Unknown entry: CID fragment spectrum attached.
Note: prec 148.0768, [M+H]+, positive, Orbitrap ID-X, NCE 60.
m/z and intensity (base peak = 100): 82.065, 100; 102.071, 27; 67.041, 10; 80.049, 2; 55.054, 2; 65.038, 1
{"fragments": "102.071 C5H9FN+, 82.065 C5H8N+, 67.041 C4H5N+", "formula": "C6H10FNO2", "groups": "carboxylic acid, tertiary amine, pyrrolidine", "smiles": "CN1CC(F)CC1C(=O)O"}
